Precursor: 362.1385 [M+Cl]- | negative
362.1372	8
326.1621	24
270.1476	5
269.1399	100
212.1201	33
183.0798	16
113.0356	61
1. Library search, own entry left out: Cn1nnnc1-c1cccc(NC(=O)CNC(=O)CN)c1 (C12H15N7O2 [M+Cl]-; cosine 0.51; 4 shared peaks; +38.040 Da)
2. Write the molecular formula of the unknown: C17H21N5O2
3. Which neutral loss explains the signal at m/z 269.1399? C2H4ClNO
4. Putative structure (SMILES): CNC(=O)NCC(=O)Nc1ccc(-c2ncc3n2CCCC3)cc1
5. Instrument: Bruker timsTOF Pro 2
6. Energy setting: stepped 20/40/60 eV
7. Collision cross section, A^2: 198.1
